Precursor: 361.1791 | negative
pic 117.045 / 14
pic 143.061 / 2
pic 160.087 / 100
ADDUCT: [M+Cl]-
NEUTRAL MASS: 326.2107
FORMULA: C19H26N4O
SMILES: CC(NC(=O)NC1CCC2CCCC2C1)c1nc2ccccc2[nH]1
INSTRUMENT: Orbitrap ID-X
COLLISION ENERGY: 60% (normalized)
